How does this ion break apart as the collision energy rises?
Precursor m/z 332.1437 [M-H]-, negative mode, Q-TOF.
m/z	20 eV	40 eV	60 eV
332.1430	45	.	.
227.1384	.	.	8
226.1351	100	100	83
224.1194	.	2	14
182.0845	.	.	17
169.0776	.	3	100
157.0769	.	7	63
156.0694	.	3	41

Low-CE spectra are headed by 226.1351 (C14H16N3-); high-CE spectra are headed by 169.0776 (C11H9N2-).
Question: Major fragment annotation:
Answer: 226.1351 C14H16N3-; 224.1194 C14H14N3-; 182.0845 C12H10N2-; 169.0776 C11H9N2-; 157.0769 C10H9N2-; 156.0694 C10H8N2-
Question: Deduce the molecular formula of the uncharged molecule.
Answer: C17H23N3O2S
Question: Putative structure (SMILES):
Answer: CCCS(=O)(=O)N1CCCC(c2nc(-c3ccccc3)c[nH]2)C1
